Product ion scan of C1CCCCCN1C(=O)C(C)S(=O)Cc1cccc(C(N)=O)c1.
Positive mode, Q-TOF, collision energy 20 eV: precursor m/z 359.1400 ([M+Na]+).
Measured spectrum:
176.105,225(C9H15NNaO+) 177.114,27 205.019,116(C10H7NO2S+) 206.025,536(C8H9NNaO2S+) 208.029,26(C9H8N2O2S+) 225.080,798(C9H16NNaO2S+) 226.076,21 227.076,61 359.140,999(C17H24N2NaO3S+)
